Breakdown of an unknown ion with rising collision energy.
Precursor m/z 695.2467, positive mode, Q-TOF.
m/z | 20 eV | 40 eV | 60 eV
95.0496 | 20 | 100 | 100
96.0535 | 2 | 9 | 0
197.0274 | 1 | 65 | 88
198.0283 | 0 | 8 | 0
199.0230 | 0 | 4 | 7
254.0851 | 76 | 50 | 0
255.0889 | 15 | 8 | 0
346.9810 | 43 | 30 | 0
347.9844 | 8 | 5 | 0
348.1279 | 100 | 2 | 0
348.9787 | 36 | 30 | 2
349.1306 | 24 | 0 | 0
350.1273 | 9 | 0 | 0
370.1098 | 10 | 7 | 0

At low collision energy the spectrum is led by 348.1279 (C18H22NO4S+); at high energy, 95.0496 (C6H7O+) takes over.
Adduct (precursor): [2M+H]+. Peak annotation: 348.1279 C18H22NO4S+; 254.0851 C12H16NO3S+; 197.0274 C9H9O3S+; 95.0496 C6H7O+. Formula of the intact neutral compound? C18H21NO4S. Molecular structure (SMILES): Cc1ccc(S(C)(=O)=O)cc1C(=O)N(C1CC1)C(C)c1ccco1.
